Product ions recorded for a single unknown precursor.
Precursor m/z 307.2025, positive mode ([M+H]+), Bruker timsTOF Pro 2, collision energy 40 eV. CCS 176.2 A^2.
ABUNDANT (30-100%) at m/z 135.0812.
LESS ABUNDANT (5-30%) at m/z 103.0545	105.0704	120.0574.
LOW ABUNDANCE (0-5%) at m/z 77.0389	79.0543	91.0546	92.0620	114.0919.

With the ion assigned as [M+H]+, the free molecule has mass 307.2025 - 1.0073 = 306.1952.
Searched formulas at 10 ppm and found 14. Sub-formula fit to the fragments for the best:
C17H26N2O3 +2.9 ppm, 100%
C15H23FN6 -5.2 ppm, 20%
C11H27N6O2P +6.2 ppm, 11%
C10H23FN8O2 +7.9 ppm, 11%
C12H24F2N6O -9.0 ppm, 11%
m/z 135.0812 -> C9H11O+ (from C17H26N2O3); no match within C15H23FN6.
Result: C17H26N2O3 explains the most MS/MS signal at +2.9 ppm, RDBE 6.
Candidate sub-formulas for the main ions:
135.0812 C9H11O+, loss of C8H16N2O2
120.0574 C8H8O+, loss of C9H19N2O2
105.0704 C8H9+, loss of C9H18N2O3
103.0545 C8H7+, loss of C9H20N2O3
91.0546 C7H7+, loss of C10H20N2O3; benzyl/tropylium
79.0543 C6H7+, loss of C11H20N2O3
77.0389 C6H5+, loss of C11H22N2O3; phenyl
The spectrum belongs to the C17H26N2O3 compound CNC(=O)C1(COC)CCCN1Cc1ccc(C)c(OC)c1.
